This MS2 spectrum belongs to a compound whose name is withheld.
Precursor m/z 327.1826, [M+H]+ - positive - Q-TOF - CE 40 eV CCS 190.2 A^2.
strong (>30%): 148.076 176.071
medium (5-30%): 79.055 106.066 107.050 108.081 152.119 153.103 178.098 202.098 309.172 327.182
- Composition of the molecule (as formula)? C18H22N4O2
- Please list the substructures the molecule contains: amide, benzene ring, pyrimidine
- SMILES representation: CC(=O)Nc1cc(C(=O)Nc2cnc(CC(C)C)nc2)ccc1C
